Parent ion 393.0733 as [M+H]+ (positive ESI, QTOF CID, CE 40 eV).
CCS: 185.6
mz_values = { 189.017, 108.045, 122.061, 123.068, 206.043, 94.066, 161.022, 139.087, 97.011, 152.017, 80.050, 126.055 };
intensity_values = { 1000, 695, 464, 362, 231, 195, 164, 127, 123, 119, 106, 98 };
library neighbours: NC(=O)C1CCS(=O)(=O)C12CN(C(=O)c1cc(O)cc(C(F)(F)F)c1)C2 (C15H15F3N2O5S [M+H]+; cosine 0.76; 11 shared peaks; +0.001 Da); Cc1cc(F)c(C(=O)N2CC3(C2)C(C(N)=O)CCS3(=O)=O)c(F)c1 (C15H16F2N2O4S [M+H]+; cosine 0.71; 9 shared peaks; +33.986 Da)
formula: C15H15F3N2O5S
precursor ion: C15H16F3N2O5S+
groups: amide, sulfone, phenol, benzene ring, trifluoromethyl
smiles: NC(=O)C1CCS(=O)(=O)C12CN(C(=O)c1ccc(C(F)(F)F)c(O)c1)C2
